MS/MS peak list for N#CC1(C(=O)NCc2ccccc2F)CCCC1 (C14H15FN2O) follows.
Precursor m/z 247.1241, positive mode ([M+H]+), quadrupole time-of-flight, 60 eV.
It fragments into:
strong (>30%): 109.045 83.029
medium (5-30%): 89.039
CCS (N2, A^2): 155.7
